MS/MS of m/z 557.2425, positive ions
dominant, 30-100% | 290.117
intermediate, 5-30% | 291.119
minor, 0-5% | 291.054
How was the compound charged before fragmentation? [2M+Na]+. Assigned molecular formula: C14H18FNO3. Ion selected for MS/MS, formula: C28H36F2N2NaO6+. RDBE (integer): 6. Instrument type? Bruker timsTOF Pro 2. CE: 20 eV. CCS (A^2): 241.4.
